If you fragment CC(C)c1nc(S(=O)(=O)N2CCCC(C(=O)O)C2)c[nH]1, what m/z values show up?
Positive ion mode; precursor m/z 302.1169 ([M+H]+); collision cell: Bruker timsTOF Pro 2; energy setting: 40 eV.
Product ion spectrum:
70.0654:45[C4H8N+] 82.0656:10[C5H8N+] 84.0809:21[C5H10N+] 109.0766:26[C6H9N2+] 112.0764:76[C6H10NO+] 129.0490:16[C5H9N2S+] 173.0384:100[C6H9N2O2S+] 191.0489:15
CCS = 165.4
